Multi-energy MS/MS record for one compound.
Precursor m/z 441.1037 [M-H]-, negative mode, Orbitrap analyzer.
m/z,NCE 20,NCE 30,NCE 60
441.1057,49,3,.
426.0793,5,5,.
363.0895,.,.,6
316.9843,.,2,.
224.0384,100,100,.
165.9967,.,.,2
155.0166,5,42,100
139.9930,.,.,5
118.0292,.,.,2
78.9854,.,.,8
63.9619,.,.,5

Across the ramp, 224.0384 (C10H10NO3S-) is the base peak at the low end and 155.0166 (C7H7O2S-) at the high end.
{"formula": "C21H19FN4O4S", "smiles": "CC1(c2ccc(S(C)(=O)=O)cc2)NC(=O)N(Cc2ccn(-c3ccccc3F)n2)C1=O"}
